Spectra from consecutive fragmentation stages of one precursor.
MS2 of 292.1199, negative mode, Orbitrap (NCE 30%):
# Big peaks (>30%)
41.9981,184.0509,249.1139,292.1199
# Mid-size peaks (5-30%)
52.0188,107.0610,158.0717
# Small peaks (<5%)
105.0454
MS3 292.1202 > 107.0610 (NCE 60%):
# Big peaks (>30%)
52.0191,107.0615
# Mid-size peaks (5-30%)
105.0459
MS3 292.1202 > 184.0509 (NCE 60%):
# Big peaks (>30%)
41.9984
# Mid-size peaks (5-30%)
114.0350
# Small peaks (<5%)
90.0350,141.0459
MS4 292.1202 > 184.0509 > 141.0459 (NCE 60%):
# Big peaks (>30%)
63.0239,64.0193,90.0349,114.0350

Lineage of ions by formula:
C16H14N5O- -(C10H7N3O)-> C6H7N2-
C16H14N5O- -(C6H8N2)-> C10H6N3O- -(CHNO)-> C9H5N2-
1. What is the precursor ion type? [M-H]-
2. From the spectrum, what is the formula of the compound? C16H15N5O
3. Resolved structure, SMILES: O=C(Nc1cccc(-c2ccn[nH]2)c1)c1n[nH]c2c1CCC2
